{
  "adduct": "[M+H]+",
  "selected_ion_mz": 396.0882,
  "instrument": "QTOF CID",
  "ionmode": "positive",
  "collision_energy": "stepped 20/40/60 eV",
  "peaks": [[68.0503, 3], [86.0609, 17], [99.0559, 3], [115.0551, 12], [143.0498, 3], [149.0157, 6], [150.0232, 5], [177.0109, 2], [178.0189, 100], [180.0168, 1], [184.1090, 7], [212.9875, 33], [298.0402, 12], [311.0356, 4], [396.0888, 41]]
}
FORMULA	C18H19Cl2N3O3
FRAGMENTS	298.0402 C14H14Cl2NO2+; 212.9875 C10H7Cl2O+; 86.0609 C4H8NO+
SMILES	CCc1nnc(C2CC(O)CN2C(=O)C2CC2c2cccc(Cl)c2Cl)o1
